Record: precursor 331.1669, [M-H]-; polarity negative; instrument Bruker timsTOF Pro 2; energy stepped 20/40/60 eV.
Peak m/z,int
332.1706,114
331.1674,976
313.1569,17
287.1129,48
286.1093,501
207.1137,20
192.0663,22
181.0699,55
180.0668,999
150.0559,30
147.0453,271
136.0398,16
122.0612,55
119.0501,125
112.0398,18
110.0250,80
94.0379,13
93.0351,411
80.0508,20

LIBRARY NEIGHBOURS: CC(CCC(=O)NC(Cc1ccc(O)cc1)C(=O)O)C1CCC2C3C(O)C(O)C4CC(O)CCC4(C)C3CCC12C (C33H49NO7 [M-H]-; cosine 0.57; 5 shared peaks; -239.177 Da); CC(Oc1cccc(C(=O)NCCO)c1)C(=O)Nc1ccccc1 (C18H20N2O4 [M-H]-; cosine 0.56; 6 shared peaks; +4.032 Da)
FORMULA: C18H24N2O4
FRAGMENTS: 286.1093 C16H16NO4-; 180.0668 C9H10NO3-; 150.0559 C8H8NO2-; 147.0453 C9H7O2-; 122.0612 C7H8NO-; 119.0501 C8H7O-; 110.0250 C5H4NO2-; 93.0351 C6H5O-
SMILES: C1COC2CC(C(=O)N(C)C)N(C(=O)CCc3ccccc3O)C12
NAME: (3aS,6aS)-4-[3-(2-hydroxyphenyl)propanoyl]-N,N-dimethyl-hexahydro-2H-furo[3,2-b]pyrrole-5-carboxamide
